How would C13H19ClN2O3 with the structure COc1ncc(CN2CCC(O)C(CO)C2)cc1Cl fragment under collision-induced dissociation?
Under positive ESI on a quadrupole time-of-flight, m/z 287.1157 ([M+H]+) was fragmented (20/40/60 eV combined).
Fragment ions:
| m/z | rel. int. |
|---|---|
| 86.9999 | 27 |
| 114.9950 | 5 |
| 128.0267 | 5 |
| 156.0222 | 100 |
| 287.1163 | 22 |
